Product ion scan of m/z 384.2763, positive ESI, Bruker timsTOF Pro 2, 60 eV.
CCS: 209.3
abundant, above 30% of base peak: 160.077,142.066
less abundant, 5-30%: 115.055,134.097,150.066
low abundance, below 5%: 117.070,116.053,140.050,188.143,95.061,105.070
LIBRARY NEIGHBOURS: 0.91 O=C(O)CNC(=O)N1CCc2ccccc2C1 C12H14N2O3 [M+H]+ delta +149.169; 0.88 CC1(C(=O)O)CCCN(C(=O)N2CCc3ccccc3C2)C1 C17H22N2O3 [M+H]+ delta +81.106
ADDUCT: [M+H]+
FORMULA: C22H33N5O
FRAGMENTS: 160.077 C10H10NO+, 150.066 C7H8N3O+, 142.066 C10H8N+, 134.097 C9H12N+, 115.055 C9H7+
GROUPS: tertiary amine, urea, benzene ring, pyrazole
SMILES: c1cc2c(cc1C(C)(C)C)CN(C(=O)NCC(c1cnn(C)c1)N(C)C)CC2
